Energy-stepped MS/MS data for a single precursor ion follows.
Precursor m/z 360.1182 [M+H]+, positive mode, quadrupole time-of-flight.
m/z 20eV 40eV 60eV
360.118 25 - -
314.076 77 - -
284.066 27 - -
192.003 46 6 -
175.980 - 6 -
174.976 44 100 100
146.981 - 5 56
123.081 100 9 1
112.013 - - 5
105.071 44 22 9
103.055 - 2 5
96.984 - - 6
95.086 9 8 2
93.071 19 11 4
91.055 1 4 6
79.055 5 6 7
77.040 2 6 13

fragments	314.076 C15H15ClF2NO2+; 284.066 C14H13ClF2NO+; 192.003 C7H5ClF2NO+; 174.976 C7H2ClF2O+; 146.981 C6H2ClF2+
formula	C17H20ClF2NO3
name	4-chloro-N-[(1R,3R)-3-ethoxy-7-oxaspiro[3.5]nonan-1-yl]-2,5-difluorobenzamide
smiles	CCOC1CC(NC(=O)c2cc(F)c(Cl)cc2F)C12CCOCC2
